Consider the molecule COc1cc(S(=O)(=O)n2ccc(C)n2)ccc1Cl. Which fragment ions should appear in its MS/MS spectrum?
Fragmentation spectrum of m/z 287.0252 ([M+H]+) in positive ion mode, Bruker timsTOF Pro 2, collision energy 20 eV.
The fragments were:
S (>30%): 204.973 | M (5-30%): 141.011,157.006,169.017 | W (<5%): 287.025
Collision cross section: 159.8
